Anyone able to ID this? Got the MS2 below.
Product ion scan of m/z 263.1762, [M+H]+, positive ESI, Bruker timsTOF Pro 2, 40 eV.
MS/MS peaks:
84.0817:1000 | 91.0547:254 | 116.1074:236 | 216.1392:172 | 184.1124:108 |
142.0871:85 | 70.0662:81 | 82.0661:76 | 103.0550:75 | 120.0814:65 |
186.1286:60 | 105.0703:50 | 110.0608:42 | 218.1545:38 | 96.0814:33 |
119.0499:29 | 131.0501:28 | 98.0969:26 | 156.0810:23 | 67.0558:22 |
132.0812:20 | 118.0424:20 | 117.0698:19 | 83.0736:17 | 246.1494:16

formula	C15H22N2O2
groups	amide; methoxy; primary amine; benzene ring; piperidine
smiles	COC1CCCN(C(=O)C(CN)c2ccccc2)C1
